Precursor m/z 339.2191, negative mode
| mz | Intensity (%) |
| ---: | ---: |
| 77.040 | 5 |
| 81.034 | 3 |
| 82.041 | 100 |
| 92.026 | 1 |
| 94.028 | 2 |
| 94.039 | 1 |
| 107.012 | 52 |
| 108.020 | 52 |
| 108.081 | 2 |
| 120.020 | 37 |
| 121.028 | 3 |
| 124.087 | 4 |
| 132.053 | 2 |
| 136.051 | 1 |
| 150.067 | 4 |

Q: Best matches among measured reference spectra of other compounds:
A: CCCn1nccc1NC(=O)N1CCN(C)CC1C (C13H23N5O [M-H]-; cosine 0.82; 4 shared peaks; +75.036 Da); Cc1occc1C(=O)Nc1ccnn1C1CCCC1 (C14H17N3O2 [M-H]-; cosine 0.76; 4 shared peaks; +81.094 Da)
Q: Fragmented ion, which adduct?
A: [M-H]-
Q: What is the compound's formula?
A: C20H28N4O
Q: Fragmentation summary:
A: 108.020 C4H2N3O-, 107.012 C4HN3O-, 82.041 C3H4N3-
Q: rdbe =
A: 9
Q: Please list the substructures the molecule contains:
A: urea; benzene ring; pyrazole
Q: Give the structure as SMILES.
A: CCCn1nccc1NC(=O)N1CCCC(C)(c2ccccc2)CC1
Q: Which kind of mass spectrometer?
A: Bruker timsTOF Pro 2
Q: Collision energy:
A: 60 eV
Q: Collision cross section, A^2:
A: 188.0
